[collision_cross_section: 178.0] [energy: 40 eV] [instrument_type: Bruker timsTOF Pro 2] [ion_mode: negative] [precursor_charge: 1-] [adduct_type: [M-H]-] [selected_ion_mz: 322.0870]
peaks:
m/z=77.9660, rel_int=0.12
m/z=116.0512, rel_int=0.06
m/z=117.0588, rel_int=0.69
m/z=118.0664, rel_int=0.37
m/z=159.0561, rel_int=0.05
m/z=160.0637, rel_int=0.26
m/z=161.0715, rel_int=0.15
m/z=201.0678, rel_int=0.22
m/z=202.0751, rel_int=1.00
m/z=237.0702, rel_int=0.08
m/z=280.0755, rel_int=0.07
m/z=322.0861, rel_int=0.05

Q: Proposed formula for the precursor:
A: C14H16N3O4S-
Q: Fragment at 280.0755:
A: C12H14N3O3S-
Q: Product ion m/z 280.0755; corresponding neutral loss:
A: C2H2O
Q: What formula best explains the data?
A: C14H17N3O4S
Q: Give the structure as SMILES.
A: O=C1CC(c2ccc(NS(=O)(=O)N3CCC3)cc2)CC(=O)N1
Q: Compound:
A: N-[4-(2,6-dioxopiperidin-4-yl)phenyl]azetidine-1-sulfonamide
